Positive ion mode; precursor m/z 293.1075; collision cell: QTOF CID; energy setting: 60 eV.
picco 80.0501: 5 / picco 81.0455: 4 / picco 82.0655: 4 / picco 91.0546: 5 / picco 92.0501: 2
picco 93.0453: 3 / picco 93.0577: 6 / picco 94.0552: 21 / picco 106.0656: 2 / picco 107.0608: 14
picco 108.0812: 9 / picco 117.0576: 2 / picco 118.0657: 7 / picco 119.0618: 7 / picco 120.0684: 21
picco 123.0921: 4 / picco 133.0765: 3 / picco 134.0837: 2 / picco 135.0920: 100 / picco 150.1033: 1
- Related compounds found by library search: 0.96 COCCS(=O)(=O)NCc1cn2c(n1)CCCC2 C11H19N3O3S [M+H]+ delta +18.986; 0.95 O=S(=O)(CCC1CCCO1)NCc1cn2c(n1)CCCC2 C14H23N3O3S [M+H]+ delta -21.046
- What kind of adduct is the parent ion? [M+H]+
- Candidate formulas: C21H12N2 (+0.6 ppm), C13H16N4O2S (+2.8 ppm), C7H18F2N4O4S (-5.0 ppm), C8H14F2N8S (-9.6 ppm); 39 CHNOPSFCl formulas within 10 ppm
- Provide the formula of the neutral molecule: C13H16N4O2S
- Formula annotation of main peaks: 135.0920 C8H11N2+, 120.0684 C7H8N2+, 119.0618 C7H7N2+, 118.0657 C8H8N+, 107.0608 C6H7N2+
- Write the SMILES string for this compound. O=S(=O)(NCc1cn2c(n1)CCCC2)c1cccnc1
